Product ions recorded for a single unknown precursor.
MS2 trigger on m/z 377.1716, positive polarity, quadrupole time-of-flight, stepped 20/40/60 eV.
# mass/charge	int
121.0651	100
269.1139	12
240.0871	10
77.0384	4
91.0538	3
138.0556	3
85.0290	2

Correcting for [M+H]+, the parent compound comes out at 377.1716 - 1.0073 = 376.1643 Da.
Elemental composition C19H24N2O6 (+2.4 ppm, RDBE 9), picked from 94 formulas within 10 ppm.
Diagnostic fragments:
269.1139 C12H17N2O5+, loss of C7H8O
240.0871 C11H14NO5+, loss of C8H11NO
121.0651 C8H9O+, loss of C11H16N2O5; methoxybenzyl
91.0538 C7H7+, loss of C12H18N2O6; benzyl/tropylium
77.0384 C6H5+, loss of C13H20N2O6; phenyl
Match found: C19H24N2O6 / COc1ccc(CN2CC(C(=O)N3CCOC(CC(=O)O)C3)CC2=O)cc1
